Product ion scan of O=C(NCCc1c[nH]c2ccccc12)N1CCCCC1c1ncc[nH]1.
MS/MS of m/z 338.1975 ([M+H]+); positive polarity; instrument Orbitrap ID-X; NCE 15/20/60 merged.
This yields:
69.0445; 43 C3H5N2+ | 84.0806; 65 C5H10N+ | 152.1182; 100 C8H14N3+
